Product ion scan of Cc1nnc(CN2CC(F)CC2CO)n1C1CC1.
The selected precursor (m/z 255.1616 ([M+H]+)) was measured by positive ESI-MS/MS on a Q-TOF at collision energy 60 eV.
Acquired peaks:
> moz 70.0658; i 3; ion C4H8N+
> moz 80.0500; i 8; ion C5H6N+
> moz 82.0658; i 31; ion C5H8N+
> moz 83.0498; i 9; ion C5H7O+
> moz 84.0814; i 12; ion C5H10N+
> moz 85.0463; i 4; ion C5H6F+
> moz 88.0563; i 27; ion C4H7FN+
> moz 94.0660; i 21
> moz 101.0635; i 6; ion C5H8FN+
> moz 102.0720; i 10; ion C5H9FN+
> moz 103.0564; i 9; ion C5H8FO+
> moz 104.0871; i 4; ion C5H11FN+
> moz 112.0756; i 7; ion C6H10NO+
> moz 114.0715; i 14; ion C6H9FN+
> moz 124.0876; i 7
> moz 132.0823; i 100; ion C6H11FNO+
Collision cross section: 155.8
